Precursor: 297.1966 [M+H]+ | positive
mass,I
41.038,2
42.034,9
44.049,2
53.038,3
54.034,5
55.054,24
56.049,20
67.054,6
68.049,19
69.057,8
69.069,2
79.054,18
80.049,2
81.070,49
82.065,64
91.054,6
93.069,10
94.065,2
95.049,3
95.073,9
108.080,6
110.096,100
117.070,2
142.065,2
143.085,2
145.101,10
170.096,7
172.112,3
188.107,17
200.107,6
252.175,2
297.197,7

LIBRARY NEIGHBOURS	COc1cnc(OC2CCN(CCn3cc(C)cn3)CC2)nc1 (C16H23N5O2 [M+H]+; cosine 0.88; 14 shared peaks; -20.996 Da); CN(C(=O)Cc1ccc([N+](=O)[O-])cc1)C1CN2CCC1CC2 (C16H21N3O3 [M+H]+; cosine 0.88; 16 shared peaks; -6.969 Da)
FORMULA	C19H24N2O
FRAGMENTS	188.107 C12H14NO+; 110.096 C7H12N+; 82.065 C5H8N+; 81.070 C6H9+; 79.054 C6H7+; 68.049 C4H6N+; 56.049 C3H6N+; 55.054 C4H7+
SMILES	O=C1c2cccc3c2C(CCC3)CN1C1CN2CCC1CC2
NAME	Palonosetron
INSTRUMENT	Orbitrap ID-X
COLLISION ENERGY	NCE 60%
